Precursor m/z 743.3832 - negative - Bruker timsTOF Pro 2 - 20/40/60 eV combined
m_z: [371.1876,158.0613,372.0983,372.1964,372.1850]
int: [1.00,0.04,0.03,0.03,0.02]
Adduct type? [2M-H]-. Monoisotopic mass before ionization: 372.1950. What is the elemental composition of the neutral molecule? C23H24N4O. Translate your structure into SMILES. Cc1nc(-c2ccc(C(=O)N3C4CCC3CC(c3ccccc3)C4)cc2)n[nH]1. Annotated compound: (1R,3R,5S)-8-[4-(5-methyl-4H-1,2,4-triazol-3-yl)benzoyl]-3-phenyl-8-azabicyclo[3.2.1]octane.
